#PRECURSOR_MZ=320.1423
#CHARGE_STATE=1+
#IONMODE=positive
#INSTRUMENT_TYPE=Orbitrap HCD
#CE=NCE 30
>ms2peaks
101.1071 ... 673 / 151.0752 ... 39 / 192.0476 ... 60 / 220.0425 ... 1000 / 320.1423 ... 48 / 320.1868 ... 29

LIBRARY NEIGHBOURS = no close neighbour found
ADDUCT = [M+H]+
NEUTRAL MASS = 319.1354
FORMULA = C16H21N3O2S
PRECURSOR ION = C16H22N3O2S+
FRAGMENTS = 220.0425 C11H10NO2S+; 192.0476 C10H10NOS+; 151.0752 C9H11O2+; 101.1071 C5H13N2+
GROUPS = amide, lactam, tertiary amine, thioether, benzene ring, piperazine
SMILES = CN1CCN(C(=O)CC2CSc3ccccc3NC2=O)CC1
NAME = 3-[2-(4-methyl-1-piperazinyl)-2-oxoethyl]-2,3-dihydro-1,5-benzothiazepin-4(5H)-one
